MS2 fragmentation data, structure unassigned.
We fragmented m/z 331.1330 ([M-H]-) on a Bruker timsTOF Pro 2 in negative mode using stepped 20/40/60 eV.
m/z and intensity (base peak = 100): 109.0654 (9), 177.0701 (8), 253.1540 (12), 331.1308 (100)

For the [M-H]- case the neutral comes to 331.1330 + 1.0073 = 332.1403 Da.
Of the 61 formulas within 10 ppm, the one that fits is C14H24N2O5S (-1.0 ppm, RDBE 4).
The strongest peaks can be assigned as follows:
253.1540 C13H21N2O3-, loss of CH2O2S
177.0701 C6H13N2O2S-, loss of C8H10O3
109.0654 C7H9O-, loss of C7H14N2O4S
Substructure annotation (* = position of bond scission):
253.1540 *N1CCCN(C(=O)C2CCCC(C(=O)O)C2)CC1
177.0701 *N1CCCN(S(C)(=O)=O)CC1
Correct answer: C1(C(=O)O)CCCC(C(=O)N2CCCN(S(C)(=O)=O)CC2)C1 with formula C14H24N2O5S
